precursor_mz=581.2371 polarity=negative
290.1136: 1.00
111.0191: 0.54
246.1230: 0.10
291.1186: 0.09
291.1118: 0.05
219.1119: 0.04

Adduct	[2M-H]-
Formula	C14H17N3O4
Fragments	290.1136 C14H16N3O4-; 246.1230 C13H16N3O2-; 111.0191 C4H3N2O2-
Smiles	CC(C)c1ccoc1C(=O)NCCn1cnc(C(=O)O)c1
Instrument	Bruker timsTOF Pro 2
Collision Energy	stepped 20/40/60 eV
Ccs	238.9
